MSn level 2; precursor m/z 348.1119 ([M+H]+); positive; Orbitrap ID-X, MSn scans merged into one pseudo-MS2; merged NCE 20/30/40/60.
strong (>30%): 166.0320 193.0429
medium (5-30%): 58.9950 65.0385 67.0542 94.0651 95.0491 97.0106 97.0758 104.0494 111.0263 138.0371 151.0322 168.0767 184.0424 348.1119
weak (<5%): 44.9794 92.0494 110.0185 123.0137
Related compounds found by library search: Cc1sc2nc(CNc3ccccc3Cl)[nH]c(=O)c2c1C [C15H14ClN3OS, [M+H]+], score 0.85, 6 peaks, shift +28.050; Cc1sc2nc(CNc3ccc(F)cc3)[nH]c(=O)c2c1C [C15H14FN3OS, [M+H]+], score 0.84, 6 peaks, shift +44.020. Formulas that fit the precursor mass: C14H19ClFN3O4 (-0.5 ppm), C13H19F2N5S2 (-1.1 ppm), C15H17N5O3S (-1.7 ppm); 37 CHNOPSFCl formulas within 5 ppm. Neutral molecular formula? C15H17N5O3S. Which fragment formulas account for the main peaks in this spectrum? 193.0429 C9H9N2OS+; 168.0767 C7H10N3O2+; 151.0322 C7H7N2S+. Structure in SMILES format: C1C2C(=O)NC(=O)N2CCN1Cc1nc2sc(C)c(C)c2c(=O)[nH]1.
